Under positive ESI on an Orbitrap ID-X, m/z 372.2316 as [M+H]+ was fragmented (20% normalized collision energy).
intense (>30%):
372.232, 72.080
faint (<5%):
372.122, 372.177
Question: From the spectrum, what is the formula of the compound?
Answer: C26H29NO
Question: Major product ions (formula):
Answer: 72.080 C4H10N+
Question: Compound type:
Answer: Stilbenes
Question: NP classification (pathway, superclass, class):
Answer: Shikimates and Phenylpropanoids > Flavonoids > Chalcones
Question: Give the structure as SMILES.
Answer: CCC(=C(c1ccccc1)c1ccc(OCCN(C)C)cc1)c1ccccc1
Question: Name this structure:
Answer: tamoxifen
